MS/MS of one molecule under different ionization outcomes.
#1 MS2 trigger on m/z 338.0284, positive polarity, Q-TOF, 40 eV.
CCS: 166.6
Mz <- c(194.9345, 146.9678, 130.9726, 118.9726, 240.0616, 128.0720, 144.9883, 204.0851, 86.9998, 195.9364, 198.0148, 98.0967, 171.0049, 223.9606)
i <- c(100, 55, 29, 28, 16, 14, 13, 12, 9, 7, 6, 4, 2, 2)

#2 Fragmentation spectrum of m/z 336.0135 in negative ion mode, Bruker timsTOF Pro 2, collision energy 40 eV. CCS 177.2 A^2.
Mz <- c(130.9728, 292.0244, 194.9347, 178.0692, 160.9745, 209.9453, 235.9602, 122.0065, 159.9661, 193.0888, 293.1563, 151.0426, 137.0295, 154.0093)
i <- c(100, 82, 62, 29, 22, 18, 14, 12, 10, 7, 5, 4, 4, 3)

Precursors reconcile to 337.0211 from 338.0284 as [M+H]+, 337.0208 from 336.0135 as [M-H]-.
{"formula": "C12H16ClNO4S2", "fragments": "from the [M-H]- precursor, 292.0244 C11H15ClNO2S2-, 209.9453 C5H5ClNO2S2-, 194.9347 C5H4ClO2S2-, 160.9745 C5H5O2S2-, 130.9728 C5H4ClS-", "smiles": "Cc1cc(S(=O)(=O)N2CC(C(=O)O)CCC2C)sc1Cl"}
